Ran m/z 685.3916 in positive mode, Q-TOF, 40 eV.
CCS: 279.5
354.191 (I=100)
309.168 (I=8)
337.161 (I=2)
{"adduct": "[2M+Na]+", "neutral_mass": "331.2008", "formula": "C17H25N5O2", "fragments": "354.191 C17H25N5NaO2+, 309.168 C16H22N4NaO+", "smiles": "NC(=O)CN(CCC1CCCCC1)Cc1cc(=O)n2nccc2[nH]1"}
